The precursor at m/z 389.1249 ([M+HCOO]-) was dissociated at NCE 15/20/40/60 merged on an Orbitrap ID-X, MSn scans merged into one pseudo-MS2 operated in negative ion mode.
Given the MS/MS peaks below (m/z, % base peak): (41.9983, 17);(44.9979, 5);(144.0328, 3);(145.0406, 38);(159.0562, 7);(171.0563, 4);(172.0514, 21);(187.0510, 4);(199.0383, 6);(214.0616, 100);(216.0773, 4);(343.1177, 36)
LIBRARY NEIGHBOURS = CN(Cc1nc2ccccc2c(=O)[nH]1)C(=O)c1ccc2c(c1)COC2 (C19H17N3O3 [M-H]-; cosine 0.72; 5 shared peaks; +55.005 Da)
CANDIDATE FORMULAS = C14H23F3O4S (-0.6 ppm), C20H16N4O2 (-1.8 ppm), C13H21F4N2O2P (-2.8 ppm), C9H18F2N6O6 (+3.2 ppm), C14H22Cl2N6 (-4.7 ppm); 37 CHNOPSFCl formulas within 5 ppm
FORMULA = C20H16N4O2
FRAGMENTS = 214.0616 C11H8N3O2-; 199.0383 C10H5N3O2-; 187.0510 C10H7N2O2-; 172.0514 C9H6N3O-; 171.0563 C10H7N2O-; 159.0562 C9H7N2O-; 145.0406 C8H5N2O-; 41.9983 CNO-
CLASS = Diazanaphthalenes / Benzodiazines
SMILES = O=C1NCc2nc3ccccc3c(=O)n2C1Cc1c[nH]c2ccccc12
NAME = Glyantrypine
REPORTED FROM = Aspergillus clavatus
